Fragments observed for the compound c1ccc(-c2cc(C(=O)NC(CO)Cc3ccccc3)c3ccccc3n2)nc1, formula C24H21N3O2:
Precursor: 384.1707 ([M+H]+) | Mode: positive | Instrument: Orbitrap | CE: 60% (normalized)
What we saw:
91.054 | 7 C7H7+; 205.076 | 100 C14H9N2+; 206.084 | 37 C14H10N2+; 207.092 | 11 C14H11N2+; 220.100 | 7; 221.108 | 3; 223.087 | 3; 233.071 | 3 C15H9N2O+; 238.074 | 3; 250.098 | 16 C15H12N3O+; 251.082 | 5
